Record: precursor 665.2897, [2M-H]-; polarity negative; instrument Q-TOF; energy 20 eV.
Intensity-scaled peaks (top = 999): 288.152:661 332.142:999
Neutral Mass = 333.1489
Formula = C17H20FN3O3
Fragments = 332.142 C17H19FN3O3-; 288.152 C16H19FN3O-
Smiles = Cc1cc(C(NC(=O)c2cn(C(C)C)nc2C)C(=O)O)ccc1F
